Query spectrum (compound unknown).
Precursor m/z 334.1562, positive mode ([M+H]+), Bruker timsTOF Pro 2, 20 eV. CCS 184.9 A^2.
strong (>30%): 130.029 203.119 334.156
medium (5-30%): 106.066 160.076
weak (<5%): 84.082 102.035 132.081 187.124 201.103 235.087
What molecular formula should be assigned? C20H19N3O2. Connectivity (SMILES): CCN(C(=O)c1ccc(C#N)cc1)C1CCN(c2ccccc2)C1=O.
